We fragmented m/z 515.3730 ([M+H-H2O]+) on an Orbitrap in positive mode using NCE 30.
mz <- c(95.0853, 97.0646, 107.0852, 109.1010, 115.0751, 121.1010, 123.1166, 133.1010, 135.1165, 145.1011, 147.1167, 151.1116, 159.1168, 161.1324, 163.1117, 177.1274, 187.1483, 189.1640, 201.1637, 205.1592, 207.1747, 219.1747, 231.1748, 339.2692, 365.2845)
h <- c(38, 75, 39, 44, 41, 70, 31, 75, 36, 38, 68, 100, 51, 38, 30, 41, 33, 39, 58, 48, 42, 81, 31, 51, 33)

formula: C32H52O6
class: Lipids and lipid-like molecules > Prenol lipids > Triterpenoids
smiles: C1(=O)CCC2(C)C(CCC3(C)C2C(O)CC2=C(C(C)CC(O)C(OC(C)=O)C(C)(C)O)CCC23C)C1(C)C
name: alisol A 24-acetate
main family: Alismataceae
